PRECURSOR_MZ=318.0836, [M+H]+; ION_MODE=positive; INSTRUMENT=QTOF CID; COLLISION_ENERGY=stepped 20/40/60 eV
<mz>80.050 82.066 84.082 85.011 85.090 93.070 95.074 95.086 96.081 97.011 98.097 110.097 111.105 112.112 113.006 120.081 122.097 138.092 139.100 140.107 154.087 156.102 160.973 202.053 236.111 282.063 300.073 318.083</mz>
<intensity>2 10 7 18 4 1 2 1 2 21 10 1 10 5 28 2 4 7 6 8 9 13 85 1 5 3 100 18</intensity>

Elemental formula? C13H19NO4S2
Inferred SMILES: Cc1ccsc1S(=O)(=O)N1CCC(CCC(=O)O)CC1
